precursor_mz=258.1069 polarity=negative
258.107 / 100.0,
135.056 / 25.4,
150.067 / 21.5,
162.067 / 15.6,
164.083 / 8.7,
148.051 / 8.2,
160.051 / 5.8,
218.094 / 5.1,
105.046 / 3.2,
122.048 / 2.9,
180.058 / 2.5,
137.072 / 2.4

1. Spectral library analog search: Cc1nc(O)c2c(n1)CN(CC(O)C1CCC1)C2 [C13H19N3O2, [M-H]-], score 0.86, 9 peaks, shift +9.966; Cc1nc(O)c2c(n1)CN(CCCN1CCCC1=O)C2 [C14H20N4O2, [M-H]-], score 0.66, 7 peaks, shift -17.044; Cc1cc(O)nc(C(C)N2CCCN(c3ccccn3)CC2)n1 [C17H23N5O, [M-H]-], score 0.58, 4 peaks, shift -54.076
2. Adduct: [M-H]-
3. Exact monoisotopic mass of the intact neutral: 259.1132
4. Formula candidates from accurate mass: C8H16F3N3O3 (-0.8 ppm), C13H19ClFNO (+1.0 ppm), C11H15F2N3O2 (+3.6 ppm), C16H18ClN (+5.4 ppm), C13H22ClNS (-7.6 ppm); 13 CHNOPSFCl formulas within 10 ppm
5. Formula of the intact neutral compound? C11H15F2N3O2
6. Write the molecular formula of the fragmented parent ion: C11H14F2N3O2-
7. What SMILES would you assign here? Cc1nc(O)c2c(n1)CN(CC(C)(O)C(F)F)C2
8. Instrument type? Bruker timsTOF Pro 2
9. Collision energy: 20/40/60 eV combined
10. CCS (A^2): 157.5
